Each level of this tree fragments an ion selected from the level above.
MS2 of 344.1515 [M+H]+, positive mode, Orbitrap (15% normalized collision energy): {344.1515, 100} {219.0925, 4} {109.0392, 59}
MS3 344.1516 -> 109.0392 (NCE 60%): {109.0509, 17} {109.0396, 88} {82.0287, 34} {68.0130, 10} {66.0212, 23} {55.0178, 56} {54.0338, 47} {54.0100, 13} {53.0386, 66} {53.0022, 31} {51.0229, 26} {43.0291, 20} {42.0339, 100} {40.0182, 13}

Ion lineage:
C17H19FN5O2+ -(C12H14FN3O)-> C5H5N2O+
1. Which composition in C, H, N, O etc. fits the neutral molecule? C17H18FN5O2
2. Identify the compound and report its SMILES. Cn1cc(C(=O)NC2CCN(c3nc4c(F)cccc4o3)CC2)cn1
